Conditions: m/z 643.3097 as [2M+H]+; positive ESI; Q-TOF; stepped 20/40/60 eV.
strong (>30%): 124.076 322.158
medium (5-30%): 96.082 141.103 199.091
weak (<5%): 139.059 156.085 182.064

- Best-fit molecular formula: C16H23N3O2S
- Peak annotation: 322.158 C16H24N3O2S+, 199.091 C9H15N2OS+, 141.103 C7H13N2O+, 124.076 C7H10NO+, 96.082 C6H10N+
- Best-matching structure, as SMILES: CC(CNC(=O)NC1CC(=O)N(C2CC2)C1)Cc1cccs1
